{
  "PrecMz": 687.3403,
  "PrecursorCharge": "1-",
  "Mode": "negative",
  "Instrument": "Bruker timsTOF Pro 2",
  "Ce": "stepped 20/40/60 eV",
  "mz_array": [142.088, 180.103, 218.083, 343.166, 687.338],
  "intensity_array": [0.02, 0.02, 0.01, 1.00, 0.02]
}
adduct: [2M-H]-
formula: C19H24N2O4
smiles: O=C(O)C1CCC(NC(=O)C2CC(=O)N(Cc3ccccc3)C2)CC1
